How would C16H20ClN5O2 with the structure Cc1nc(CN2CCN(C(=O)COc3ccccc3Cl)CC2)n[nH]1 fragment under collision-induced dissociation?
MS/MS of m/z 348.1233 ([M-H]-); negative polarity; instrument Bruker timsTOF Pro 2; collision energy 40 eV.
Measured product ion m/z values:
strong (>30%): 126.9960 180.1257
medium (5-30%): 95.0489 96.0576
